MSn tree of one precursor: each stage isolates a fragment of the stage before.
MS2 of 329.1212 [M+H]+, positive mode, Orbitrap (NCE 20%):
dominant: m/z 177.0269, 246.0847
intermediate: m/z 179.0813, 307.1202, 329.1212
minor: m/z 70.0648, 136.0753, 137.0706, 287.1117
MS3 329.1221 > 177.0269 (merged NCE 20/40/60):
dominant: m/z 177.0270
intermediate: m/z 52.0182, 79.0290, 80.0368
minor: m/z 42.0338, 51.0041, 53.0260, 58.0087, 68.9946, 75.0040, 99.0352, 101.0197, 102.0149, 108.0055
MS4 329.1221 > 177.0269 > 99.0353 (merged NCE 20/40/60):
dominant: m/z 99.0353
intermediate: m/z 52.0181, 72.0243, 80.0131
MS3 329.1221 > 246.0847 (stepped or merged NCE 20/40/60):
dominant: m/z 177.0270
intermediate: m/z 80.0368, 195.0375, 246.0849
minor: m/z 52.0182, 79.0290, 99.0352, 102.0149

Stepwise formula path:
C14H16F3N4O2+ -(C8H12N2O)-> C6H4F3N2O+
C14H16F3N4O2+ -(C4H5NO)-> C10H11F3N3O+
{"formula": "C14H15F3N4O2", "smiles": "Cc1cc(C2CCCN2C(=O)c2cc(C(F)(F)F)nn2C)no1", "name": "5-METHYL-3-{1-[1-METHYL-3-(TRIFLUOROMETHYL)-1H-PYRAZOLE-5-CARBONYL]PYRROLIDIN-2-YL}-1,2-OXAZOLE"}
